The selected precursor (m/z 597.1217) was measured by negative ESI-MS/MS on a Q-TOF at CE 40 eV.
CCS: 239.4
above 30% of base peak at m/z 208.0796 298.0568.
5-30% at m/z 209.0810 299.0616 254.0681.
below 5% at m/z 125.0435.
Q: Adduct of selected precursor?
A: [2M-H]-
Q: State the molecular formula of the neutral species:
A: C13H17NO3S2
Q: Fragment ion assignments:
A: 298.0568 C13H16NO3S2-; 254.0681 C12H16NOS2-; 208.0796 C11H14NOS-
Q: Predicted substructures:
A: carboxylic acid, amide, thioether, thiophene
Q: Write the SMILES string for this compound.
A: CCc1sc(C(=O)NC2(C(=O)O)CCSC2)cc1C
